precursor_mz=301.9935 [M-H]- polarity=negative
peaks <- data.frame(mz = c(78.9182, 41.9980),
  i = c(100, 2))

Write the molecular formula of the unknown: C13H10BrN3O. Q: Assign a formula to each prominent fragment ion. 78.9182 Br-. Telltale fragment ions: 78.9182 = bromide. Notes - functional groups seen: amide, benzene ring, pyridine, aryl bromide. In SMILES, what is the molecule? O=C(NN=Cc1ccncc1)c1ccccc1Br. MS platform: Orbitrap ID-X. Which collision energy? NCE 60%.
